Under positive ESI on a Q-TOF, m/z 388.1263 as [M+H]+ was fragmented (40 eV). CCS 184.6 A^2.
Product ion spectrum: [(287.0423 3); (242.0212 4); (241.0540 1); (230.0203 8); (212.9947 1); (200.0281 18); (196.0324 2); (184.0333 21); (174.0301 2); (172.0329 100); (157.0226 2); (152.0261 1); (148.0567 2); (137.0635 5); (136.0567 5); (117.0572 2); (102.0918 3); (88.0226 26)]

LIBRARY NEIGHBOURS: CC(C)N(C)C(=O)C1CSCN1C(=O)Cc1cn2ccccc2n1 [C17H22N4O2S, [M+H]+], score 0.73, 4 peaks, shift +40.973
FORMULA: C17H23ClFN3O2S
FRAGMENTS: 287.0423 C12H13ClFN2OS+, 242.0212 C11H10ClFNS+, 230.0203 C10H10ClFNS+, 172.0329 C8H8ClFN+, 136.0567 C8H7FN+, 88.0226 C3H6NS+
SMILES: CC1CN(C(CNC(=O)C2CSCN2)c2c(F)cccc2Cl)CCO1
